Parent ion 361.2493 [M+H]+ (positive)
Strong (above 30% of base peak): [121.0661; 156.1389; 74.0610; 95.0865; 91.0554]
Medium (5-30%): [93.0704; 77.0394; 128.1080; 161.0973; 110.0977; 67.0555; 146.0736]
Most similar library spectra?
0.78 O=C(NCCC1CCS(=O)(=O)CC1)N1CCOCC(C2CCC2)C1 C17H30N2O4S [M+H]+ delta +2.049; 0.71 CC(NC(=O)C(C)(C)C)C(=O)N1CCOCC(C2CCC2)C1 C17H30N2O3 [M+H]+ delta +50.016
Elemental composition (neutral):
C21H32N2O3
Exercise: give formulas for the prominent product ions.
156.1389 C9H18NO+, 121.0661 C8H9O+, 74.0610 C3H8NO+
Q: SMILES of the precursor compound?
COc1ccc(CC(C)CNC(=O)N2CCOCC(C3CCC3)C2)cc1
Instrument:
Bruker timsTOF Pro 2
CE:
60 eV
Collision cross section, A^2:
185.5
